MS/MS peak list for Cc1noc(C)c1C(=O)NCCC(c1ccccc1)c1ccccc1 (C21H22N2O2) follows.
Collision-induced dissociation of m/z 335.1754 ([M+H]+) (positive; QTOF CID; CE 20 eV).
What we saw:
major (>30%) | 124.040 [C6H6NO2+]; 335.175 [C21H23N2O2+]
moderate (5-30%) | 82.029 [C4H4NO+]; 117.071 [C9H9+]; 153.066 [C7H9N2O2+]
minor (<5%) | 212.143 [C15H18N+]; 257.128 [C15H17N2O2+]
Collision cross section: 181.4
